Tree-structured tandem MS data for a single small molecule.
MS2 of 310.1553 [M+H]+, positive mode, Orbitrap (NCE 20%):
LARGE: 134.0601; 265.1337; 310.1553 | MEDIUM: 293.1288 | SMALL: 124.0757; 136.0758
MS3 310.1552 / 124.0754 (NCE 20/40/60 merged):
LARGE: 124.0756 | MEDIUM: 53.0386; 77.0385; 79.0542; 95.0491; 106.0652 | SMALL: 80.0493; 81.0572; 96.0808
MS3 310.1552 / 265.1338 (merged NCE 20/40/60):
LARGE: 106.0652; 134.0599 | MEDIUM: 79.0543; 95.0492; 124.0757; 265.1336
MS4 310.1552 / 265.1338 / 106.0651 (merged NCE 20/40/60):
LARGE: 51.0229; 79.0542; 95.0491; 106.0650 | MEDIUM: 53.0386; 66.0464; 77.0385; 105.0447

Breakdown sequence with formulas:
C18H20N3O2+, minus CH3NO gives C17H17N2O+, minus C10H9NO gives C7H8N+
Based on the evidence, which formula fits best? C18H19N3O2. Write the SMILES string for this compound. c12ccccc1CN(C(=O)c1ccc(C)nc1C)C(C(N)=O)C2.
